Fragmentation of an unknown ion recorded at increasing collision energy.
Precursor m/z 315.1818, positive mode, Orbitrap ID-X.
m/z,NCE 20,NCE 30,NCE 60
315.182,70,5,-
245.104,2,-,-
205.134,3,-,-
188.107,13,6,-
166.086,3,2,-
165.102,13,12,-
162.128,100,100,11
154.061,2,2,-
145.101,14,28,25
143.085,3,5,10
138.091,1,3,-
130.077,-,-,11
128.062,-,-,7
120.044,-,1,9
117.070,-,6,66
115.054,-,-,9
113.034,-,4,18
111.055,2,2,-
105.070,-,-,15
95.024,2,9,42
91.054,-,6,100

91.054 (C7H7+) becomes the base peak at high energy, while 162.128 (C11H16N+) holds that role at low energy.
- which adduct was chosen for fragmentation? [M+H]+
- Main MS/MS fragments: 188.107 C12H14NO+, 162.128 C11H16N+, 145.101 C11H13+, 143.085 C11H11+, 130.077 C10H10+, 117.070 C9H9+, 105.070 C8H9+, 95.024 C4H3N2O+
- Which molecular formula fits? C17H22N4O2
- Candidate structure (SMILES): C1CC(Cc2ccccc2)CN1C(=O)Nc1cn(C)nc1OC
